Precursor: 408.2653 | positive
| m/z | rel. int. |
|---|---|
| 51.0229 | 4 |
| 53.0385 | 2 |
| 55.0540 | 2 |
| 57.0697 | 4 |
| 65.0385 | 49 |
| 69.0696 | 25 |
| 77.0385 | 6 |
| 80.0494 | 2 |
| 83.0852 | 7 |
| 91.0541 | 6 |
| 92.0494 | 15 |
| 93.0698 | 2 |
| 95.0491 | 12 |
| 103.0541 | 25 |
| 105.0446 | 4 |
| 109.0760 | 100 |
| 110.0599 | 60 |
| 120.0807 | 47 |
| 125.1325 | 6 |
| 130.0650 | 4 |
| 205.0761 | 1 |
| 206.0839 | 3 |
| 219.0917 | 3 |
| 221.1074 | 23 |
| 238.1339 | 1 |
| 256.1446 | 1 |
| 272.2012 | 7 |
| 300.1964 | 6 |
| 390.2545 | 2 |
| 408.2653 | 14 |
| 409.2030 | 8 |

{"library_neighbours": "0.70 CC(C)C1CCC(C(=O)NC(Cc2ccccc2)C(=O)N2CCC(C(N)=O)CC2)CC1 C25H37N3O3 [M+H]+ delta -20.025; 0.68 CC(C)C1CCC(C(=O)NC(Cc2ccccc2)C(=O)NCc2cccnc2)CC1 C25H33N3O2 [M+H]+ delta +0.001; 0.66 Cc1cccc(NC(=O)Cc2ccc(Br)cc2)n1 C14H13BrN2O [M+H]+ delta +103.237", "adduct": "[M+H]+", "neutral_mass": "407.2573", "candidate_formulas": "C17H35ClFN7O (+1.1 ppm), C25H33N3O2 (+1.8 ppm), C19H35F2N3O4 (-3.8 ppm); 18 CHNOPSFCl formulas within 5 ppm", "formula": "C25H33N3O2", "fragments": "221.1074 C15H13N2+, 120.0807 C8H10N+, 110.0599 C6H8NO+, 109.0760 C6H9N2+, 103.0541 C8H7+, 92.0494 C6H6N+, 69.0696 C5H9+, 65.0385 C5H5+", "diagnostic_ions": "120.0807 = phenylalanine immonium", "rdbe": "11", "smiles": "CC(C)C1CCC(C(=O)NC(Cc2ccccc2)C(=O)NCc2ccccn2)CC1", "instrument": "Orbitrap ID-X, MSn scans merged into one pseudo-MS2", "collision_energy": "NCE 20/30/40/60 merged"}
